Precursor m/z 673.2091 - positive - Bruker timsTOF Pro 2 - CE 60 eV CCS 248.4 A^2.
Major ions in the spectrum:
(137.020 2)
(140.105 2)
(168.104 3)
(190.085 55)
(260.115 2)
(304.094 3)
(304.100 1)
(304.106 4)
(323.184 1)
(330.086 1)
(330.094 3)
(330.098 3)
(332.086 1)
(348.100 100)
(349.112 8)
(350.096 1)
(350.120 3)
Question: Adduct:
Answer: [2M+Na]+
Question: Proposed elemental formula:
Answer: C14H19N3O4S
Question: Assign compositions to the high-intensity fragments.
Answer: 190.085 C9H13NNaO2+
Question: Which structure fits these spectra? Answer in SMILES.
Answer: c1sc(NC(=O)CN2CCCCCCC2=O)nc1CC(=O)O
